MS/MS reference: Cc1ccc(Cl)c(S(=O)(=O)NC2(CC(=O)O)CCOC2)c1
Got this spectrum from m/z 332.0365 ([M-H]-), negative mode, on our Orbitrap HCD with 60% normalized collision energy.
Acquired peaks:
77.965:100[NO2S-] 78.973:2[HNO2S-] 79.981:5[H2NO2S-] 104.050:50 140.027:61 168.013:4[C7H6NO2S-] 203.989:45[C7H7ClNO2S-]
